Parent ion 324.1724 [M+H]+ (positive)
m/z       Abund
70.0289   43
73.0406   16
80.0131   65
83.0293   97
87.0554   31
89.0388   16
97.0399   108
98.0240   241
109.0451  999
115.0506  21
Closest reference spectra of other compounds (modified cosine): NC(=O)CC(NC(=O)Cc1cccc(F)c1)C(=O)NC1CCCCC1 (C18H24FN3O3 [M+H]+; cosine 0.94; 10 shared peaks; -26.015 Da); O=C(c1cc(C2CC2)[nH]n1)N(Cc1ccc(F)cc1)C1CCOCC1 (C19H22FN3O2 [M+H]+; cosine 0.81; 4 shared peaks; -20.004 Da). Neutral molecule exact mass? 323.1645. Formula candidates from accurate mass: C16H22FN3O3 (+1.9 ppm), C12H21N9S (+3.3 ppm), C14H19F2N7 (-5.8 ppm), C9H19F2N9O2 (+6.6 ppm); 27 CHNOPSFCl formulas within 10 ppm. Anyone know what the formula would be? C16H22FN3O3. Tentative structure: CCC(C)NC(=O)C(CC(N)=O)NC(=O)Cc1cccc(F)c1. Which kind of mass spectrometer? Bruker timsTOF Pro 2. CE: 60 eV. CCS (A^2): 175.3.
